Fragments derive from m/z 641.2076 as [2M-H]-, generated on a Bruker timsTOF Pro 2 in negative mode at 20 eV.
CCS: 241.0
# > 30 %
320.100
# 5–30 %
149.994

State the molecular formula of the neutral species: C11H17F2N5O2S. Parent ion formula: C22H33F4N10O4S2-. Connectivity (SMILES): C(=O)(Nc1nnc(C(F)F)s1)NC(C)C(=O)NC(C)(C)C. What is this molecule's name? N-tert-butyl-2-({[5-(difluoromethyl)-1,3,4-thiadiazol-2-yl]carbamoyl}amino)propanamide.
